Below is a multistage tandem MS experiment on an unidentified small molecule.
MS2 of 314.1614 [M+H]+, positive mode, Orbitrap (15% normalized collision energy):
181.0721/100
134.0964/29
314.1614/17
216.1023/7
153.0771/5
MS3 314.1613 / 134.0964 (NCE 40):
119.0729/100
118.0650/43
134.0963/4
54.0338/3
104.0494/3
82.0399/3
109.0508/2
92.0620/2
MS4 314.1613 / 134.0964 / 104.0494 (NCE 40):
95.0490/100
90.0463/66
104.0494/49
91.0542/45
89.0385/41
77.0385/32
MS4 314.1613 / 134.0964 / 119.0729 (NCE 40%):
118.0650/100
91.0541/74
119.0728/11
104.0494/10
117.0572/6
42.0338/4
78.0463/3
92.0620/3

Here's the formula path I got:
C16H20N5O2+, minus C7H8N4O2 gives C9H12N+, minus C2H6 gives C7H6N+
C16H20N5O2+, minus C7H8N4O2 gives C9H12N+, minus CH3 gives C8H9N+
formula: C16H19N5O2
smiles: CCc1ccccc1N1CC(C(=O)Nc2n[nH]c(C)n2)CC1=O
